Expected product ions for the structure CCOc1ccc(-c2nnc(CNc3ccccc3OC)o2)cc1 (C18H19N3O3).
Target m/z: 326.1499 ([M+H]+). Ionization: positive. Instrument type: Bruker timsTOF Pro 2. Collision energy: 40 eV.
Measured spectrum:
<pre>
93.058(5.9) (C6H7N+)
106.065(4.2) (C7H8N+)
120.045(38.9) (C7H6NO+)
121.029(23.9)
121.053(84.5) (C7H7NO+)
136.076(100.0) (C8H10NO+)
149.060(46.3)
191.082(12.2) (C10H11N2O2+)
</pre>
CCS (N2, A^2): 182.0
